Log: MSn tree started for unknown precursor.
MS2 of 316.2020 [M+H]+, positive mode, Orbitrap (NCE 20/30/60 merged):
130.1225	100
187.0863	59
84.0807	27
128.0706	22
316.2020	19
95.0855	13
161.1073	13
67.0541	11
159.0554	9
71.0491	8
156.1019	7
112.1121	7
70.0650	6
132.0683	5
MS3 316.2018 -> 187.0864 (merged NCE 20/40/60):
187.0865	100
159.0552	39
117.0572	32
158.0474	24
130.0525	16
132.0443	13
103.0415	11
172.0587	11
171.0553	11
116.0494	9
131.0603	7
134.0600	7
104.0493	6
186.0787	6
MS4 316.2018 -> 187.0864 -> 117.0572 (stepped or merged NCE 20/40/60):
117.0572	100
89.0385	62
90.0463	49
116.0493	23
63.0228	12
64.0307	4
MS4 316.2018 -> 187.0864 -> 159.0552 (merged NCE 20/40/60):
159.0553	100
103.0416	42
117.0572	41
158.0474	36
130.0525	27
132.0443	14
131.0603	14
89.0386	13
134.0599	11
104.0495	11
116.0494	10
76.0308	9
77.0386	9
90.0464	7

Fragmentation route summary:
C18H26N3O2+ -(C7H15NO)-> C11H11N2O+ -(C3H4NO)-> C8H7N+
C18H26N3O2+ -(C7H15NO)-> C11H11N2O+ -(C2H4)-> C9H7N2O+
{"formula": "C18H25N3O2", "smiles": "CCn1cc(NC(=O)N2CCCCC2CCO)c2ccccc21", "name": "N-(1-ethyl-1H-indol-3-yl)-2-(2-hydroxyethyl)piperidine-1-carboxamide"}
